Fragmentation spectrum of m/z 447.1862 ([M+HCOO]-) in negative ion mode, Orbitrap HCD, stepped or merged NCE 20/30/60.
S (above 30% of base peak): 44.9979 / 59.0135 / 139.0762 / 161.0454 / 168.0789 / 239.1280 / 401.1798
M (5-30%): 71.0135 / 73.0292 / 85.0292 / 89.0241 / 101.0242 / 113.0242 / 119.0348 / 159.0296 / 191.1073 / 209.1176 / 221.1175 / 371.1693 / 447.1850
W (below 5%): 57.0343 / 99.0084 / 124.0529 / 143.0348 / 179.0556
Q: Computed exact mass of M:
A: 402.1890
Q: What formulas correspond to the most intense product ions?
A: 401.1798 C19H29O9-; 239.1280 C13H19O4-; 139.0762 C8H11O2-; 59.0135 C2H3O2-; 44.9979 CHO2-
Q: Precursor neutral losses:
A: CH2O2 (formic acid from the adduct) to 401.1798
Q: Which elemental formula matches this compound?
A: C19H30O9
Q: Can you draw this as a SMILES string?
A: CC(C=CC1(O)C2(C)COC1(C)CC(=O)C2)OC1OC(CO)C(O)C(O)C1O
Q: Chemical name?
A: Spionoside B
Q: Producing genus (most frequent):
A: Capparis
